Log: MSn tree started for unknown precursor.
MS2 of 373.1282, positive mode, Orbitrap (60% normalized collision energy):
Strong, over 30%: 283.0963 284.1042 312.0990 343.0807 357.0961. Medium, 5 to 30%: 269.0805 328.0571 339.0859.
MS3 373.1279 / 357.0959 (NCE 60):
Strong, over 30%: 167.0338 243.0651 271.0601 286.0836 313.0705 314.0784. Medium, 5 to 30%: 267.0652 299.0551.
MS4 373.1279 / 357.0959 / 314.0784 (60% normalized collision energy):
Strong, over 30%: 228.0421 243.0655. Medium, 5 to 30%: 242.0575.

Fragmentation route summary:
C20H21O7+, minus CH4 gives C19H17O7+, minus C2H3O gives C17H14O6+
adduct: [M+H]+
formula: C20H20O7
name: 5,7,3',4',5'-Pentamethoxyflavone
smiles: COc1cc(OC)c2c(=O)cc(-c3cc(OC)c(OC)c(OC)c3)oc2c1
reported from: Neoraputia paraensis, Murraya paniculata, Neoraputia magnifica, among others
